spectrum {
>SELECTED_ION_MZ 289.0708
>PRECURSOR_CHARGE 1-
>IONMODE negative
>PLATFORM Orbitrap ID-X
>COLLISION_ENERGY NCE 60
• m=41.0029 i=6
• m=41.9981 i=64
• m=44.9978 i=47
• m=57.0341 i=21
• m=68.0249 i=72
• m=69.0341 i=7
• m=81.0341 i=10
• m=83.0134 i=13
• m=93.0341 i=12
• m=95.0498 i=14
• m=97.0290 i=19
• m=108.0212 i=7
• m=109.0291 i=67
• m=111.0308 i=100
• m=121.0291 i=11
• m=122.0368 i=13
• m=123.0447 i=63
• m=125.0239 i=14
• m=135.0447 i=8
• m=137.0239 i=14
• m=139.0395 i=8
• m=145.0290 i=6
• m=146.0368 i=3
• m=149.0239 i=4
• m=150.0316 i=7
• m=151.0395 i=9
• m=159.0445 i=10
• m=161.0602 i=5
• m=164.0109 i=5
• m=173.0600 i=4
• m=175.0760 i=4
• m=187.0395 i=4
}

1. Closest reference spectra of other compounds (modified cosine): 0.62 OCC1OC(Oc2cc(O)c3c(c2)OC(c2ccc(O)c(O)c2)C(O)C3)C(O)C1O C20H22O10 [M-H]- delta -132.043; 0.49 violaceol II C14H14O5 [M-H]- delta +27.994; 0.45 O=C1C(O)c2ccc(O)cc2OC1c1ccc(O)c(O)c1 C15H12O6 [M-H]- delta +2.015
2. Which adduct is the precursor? [M-H]-
3. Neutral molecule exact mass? 290.0790
4. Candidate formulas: C14H9F3N4 (+0.5 ppm), C10H21Cl2FN2S (-2.0 ppm), C9H7FN10O (-2.6 ppm), C15H14O6 (-3.3 ppm), C8H19FN2O4S2 (+3.6 ppm); 24 CHNOPSFCl formulas within 5 ppm
5. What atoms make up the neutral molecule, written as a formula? C15H14O6
6. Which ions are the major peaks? 137.0239 C7H5O3-, 125.0239 C6H5O3-, 123.0447 C7H7O2-, 122.0368 C7H6O2-, 109.0291 C6H5O2-, 97.0290 C5H5O2-, 95.0498 C6H7O-, 57.0341 C3H5O-
7. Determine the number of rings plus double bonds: 9
8. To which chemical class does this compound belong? Phenylpropanoids and polyketides > Flavonoids > Flavans
9. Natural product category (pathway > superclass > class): Shikimates and Phenylpropanoids > Flavonoids
10. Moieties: phenol; alcohol; benzene ring
11. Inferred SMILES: O1c2cc(O)cc(O)c2CC(O)C1c1ccc(O)c(O)c1
12. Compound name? (+)-catechin
13. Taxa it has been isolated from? Camellia sinensis, Vitis vinifera, Malus pumila, Malus domestica and 506 more
